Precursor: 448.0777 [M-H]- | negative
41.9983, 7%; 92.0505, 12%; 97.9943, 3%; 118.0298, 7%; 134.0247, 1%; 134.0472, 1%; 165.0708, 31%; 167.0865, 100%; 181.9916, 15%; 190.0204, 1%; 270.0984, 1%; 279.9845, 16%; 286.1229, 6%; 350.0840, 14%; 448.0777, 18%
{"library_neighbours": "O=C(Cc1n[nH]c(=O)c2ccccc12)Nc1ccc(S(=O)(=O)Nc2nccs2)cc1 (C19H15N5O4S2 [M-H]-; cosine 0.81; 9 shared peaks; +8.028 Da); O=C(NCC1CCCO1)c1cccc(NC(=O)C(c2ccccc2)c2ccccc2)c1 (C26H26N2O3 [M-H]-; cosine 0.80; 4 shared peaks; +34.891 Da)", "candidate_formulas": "C12H21FN3O12P (+0.6 ppm), C19H23F3NO2PS2 (-2.3 ppm), C18H26Cl2N3O2PS (-2.4 ppm), C26H15F4NS (-2.6 ppm), C23H19N3O3S2 (-4.0 ppm); 158 CHNOPSFCl formulas within 5 ppm", "formula": "C23H19N3O3S2", "fragments": "350.0840 C20H16NO3S-; 279.9845 C10H6N3O3S2-; 181.9916 C7H4NO3S-; 167.0865 C13H11-; 165.0708 C13H9-", "diagnostic_ions": "41.9983 = cyanate", "smiles": "c1ccc(C(C(=O)Nc2ccc(S(=O)(=O)Nc3nccs3)cc2)c2ccccc2)cc1", "instrument": "Orbitrap ID-X, MSn scans merged into one pseudo-MS2", "collision_energy": "stepped or merged NCE 20/30/40/60"}
